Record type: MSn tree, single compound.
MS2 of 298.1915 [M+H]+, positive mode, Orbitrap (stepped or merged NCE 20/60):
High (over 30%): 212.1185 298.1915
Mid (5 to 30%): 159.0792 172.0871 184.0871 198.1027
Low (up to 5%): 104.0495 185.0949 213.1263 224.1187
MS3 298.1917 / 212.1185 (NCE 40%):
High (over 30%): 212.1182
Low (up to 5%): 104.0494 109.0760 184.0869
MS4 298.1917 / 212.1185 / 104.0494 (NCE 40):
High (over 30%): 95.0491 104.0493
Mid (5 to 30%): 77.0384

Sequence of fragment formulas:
C18H24N3O+, minus C5H10O gives C13H14N3+
FORMULA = C18H23N3O
SMILES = c1ccc(-c2nnc3n2CCCCC3C2CCOCC2)cc1
